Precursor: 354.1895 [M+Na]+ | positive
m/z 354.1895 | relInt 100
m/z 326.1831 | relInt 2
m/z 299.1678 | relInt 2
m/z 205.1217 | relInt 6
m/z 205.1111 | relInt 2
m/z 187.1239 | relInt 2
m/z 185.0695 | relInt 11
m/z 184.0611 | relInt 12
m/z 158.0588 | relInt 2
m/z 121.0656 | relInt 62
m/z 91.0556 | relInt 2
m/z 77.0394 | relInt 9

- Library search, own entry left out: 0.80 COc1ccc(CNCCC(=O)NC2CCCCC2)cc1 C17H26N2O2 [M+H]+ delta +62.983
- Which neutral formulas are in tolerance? C12H26ClN9 (+0.9 ppm), C17H25N5O2 (-1.6 ppm), C16H29NO6 (+2.4 ppm), C20H29NOS (+9.9 ppm); 17 CHNOPSFCl formulas within 10 ppm
- Identify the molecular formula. C17H25N5O2
- Which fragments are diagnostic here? 91.0556 = benzyl/tropylium; 77.0394 = phenyl
- Calc. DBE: 8
- Substructure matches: alcohol, benzene ring, morpholine
- Annotation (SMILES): CCC1CN(c2nnnn2Cc2cccc(CO)c2)CC(CC)O1
- Which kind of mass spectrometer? Bruker timsTOF Pro 2
- CE: stepped 20/40/60 eV
- CCS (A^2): 193.3
